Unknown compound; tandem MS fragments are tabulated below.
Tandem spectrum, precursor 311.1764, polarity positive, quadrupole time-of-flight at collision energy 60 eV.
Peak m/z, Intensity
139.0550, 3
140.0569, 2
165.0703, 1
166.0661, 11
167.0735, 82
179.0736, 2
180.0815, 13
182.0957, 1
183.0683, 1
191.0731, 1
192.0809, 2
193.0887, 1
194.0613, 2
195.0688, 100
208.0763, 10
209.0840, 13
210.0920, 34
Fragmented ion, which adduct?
[M+H]+
Exact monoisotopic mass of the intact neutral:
310.1681
Formula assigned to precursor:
C19H23N2O2+
For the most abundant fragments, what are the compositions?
210.0920 C14H12NO+, 209.0840 C14H11NO+, 208.0763 C14H10NO+, 195.0688 C13H9NO+, 180.0815 C13H10N+, 167.0735 C12H9N+, 166.0661 C12H8N+
m/z 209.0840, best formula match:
C14H11NO+
m/z 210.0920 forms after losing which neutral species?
C5H11NO
Top-ranked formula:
C19H22N2O2
What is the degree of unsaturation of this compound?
10
Annotated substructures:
amide, alcohol, aniline nitrogen, benzene ring, pyrrolidine
Q: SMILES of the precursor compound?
Cc1ccc(Nc2ccccc2C(=O)N2CCC(CO)C2)cc1
